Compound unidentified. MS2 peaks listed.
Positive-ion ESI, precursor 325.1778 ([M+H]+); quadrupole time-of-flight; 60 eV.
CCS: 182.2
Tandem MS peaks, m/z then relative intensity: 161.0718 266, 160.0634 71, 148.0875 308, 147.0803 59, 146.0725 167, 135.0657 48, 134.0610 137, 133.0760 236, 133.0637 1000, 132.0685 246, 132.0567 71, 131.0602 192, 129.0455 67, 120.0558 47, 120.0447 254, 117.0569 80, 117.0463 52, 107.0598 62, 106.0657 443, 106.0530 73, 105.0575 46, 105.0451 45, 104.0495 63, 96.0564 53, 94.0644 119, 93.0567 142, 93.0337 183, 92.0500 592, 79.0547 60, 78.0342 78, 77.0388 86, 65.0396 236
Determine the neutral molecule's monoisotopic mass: 324.1699. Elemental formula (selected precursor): C17H21N6O+. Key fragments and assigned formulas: 161.0718 C9H9N2O+; 148.0875 C8H10N3+; 146.0725 C8H8N3+; 133.0760 C8H9N2+; 132.0685 C8H8N2+; 131.0602 C8H7N2+; 117.0569 C8H7N+; 78.0342 C5H4N+. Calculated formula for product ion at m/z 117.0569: C8H7N+. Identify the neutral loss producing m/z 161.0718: C8H12N4. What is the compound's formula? C17H20N6O. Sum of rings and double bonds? 11. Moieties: amide, aniline nitrogen, pyrrolidine, pyrimidine. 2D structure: Cc1ncc(C(=O)N2CCCC2c2ccc(N)nn2)c(C2CC2)n1.
